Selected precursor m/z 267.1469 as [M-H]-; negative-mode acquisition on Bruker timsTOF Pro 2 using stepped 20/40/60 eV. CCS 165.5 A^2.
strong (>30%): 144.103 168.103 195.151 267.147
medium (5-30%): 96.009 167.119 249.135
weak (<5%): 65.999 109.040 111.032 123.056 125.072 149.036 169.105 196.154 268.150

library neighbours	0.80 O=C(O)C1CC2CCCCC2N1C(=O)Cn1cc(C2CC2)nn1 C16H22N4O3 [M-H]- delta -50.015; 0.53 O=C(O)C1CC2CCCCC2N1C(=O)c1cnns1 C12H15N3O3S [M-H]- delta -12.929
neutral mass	268.1535
formula	C12H20N4O3
fragments	249.135 C12H17N4O2-, 144.103 C7H14NO2-, 96.009 C4H2NO2-
name	(2S)-2-[1-(1-ethyl-1H-1,2,3-triazol-4-yl)-N-methylformamido]-4-methylpentanoic acid
smiles	N(C)(C(=O)c1cn(CC)nn1)C(CC(C)C)C(=O)O
